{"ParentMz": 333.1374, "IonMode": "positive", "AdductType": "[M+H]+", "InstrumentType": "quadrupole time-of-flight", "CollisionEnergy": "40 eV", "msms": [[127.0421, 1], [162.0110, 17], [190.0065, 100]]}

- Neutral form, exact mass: 332.1292
- Candidate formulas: C9H23ClFN6O2P (+2.6 ppm), C18H21ClN2O2 (+2.9 ppm), C11H24O11 (-5.2 ppm); 65 CHNOPSFCl formulas within 10 ppm
- Candidate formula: C18H21ClN2O2
- Predicted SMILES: CC(C)COC1CCN(C(=O)c2cc(Cl)cc3cccnc23)C1
